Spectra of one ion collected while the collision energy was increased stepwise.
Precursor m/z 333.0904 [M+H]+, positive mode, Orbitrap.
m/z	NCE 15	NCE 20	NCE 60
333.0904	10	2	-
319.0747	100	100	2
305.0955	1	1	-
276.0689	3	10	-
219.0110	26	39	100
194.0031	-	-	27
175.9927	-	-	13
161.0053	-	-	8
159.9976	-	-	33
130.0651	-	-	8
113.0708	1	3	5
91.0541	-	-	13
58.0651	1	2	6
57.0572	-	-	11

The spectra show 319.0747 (C15H15N2O4S+) as the strongest signal at low energy, with 219.0110 (C11H7O3S+) taking its place at high energy.
Question: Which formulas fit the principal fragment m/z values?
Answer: 319.0747 C15H15N2O4S+, 219.0110 C11H7O3S+, 175.9927 C9H4O2S+, 159.9976 C9H4OS+, 57.0572 C3H7N+
Question: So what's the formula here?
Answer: C16H16N2O4S
Question: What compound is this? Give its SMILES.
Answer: COC(=O)c1cccc2sc(C(=O)N3CC(=O)NC(C)C3)cc12
